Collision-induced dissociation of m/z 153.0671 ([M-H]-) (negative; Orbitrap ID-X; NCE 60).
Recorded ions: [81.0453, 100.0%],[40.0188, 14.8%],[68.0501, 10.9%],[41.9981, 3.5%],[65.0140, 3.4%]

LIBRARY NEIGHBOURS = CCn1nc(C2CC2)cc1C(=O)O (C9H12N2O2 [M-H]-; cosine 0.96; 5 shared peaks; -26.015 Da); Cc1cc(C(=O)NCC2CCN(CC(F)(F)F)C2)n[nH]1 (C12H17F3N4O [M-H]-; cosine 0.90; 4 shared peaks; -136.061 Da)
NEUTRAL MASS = 154.0742
CANDIDATE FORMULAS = C7H10N2O2 (+1.0 ppm)
FORMULA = C7H10N2O2
FRAGMENTS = 81.0453 C4H5N2-; 65.0140 C3HN2-
RDBE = 4
GROUPS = carboxylic acid, pyrazole
NAME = 1-Ethyl-3-methyl-1H-pyrazole-5-carboxylic acid
SMILES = CCn1nc(C)cc1C(=O)O
